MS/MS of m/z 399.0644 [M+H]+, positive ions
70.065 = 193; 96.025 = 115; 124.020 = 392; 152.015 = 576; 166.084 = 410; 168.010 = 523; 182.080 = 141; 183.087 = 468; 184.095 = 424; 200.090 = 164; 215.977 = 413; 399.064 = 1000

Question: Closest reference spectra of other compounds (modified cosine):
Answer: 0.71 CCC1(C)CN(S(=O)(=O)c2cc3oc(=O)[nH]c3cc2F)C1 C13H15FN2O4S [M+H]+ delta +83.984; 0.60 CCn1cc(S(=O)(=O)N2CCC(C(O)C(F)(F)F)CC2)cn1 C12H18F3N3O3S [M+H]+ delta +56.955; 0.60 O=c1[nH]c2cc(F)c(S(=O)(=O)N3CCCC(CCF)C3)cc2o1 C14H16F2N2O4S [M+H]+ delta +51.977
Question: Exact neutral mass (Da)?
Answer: 398.0560
Question: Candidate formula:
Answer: C14H14F4N2O5S
Question: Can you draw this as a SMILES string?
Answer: CC1CN(S(=O)(=O)c2cc3oc(=O)[nH]c3cc2F)CC(CC(F)(F)F)O1
Question: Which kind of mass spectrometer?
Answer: Bruker timsTOF Pro 2
Question: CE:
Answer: 20/40/60 eV combined
Question: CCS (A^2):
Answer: 180.8
